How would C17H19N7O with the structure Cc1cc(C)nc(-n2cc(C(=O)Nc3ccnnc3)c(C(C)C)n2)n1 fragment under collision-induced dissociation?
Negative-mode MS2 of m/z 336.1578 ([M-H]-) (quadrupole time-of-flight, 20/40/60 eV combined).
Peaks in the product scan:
94.0415(26.3%) C4H4N3- | 122.0720(38.0%) C6H8N3-
146.0723(9.5%) | 200.0946(33.0%) C10H10N5-
215.1299(19.6%) C12H15N4- | 241.1102(22.8%) C13H13N4O-
336.1582(100.0%) C17H18N7O-
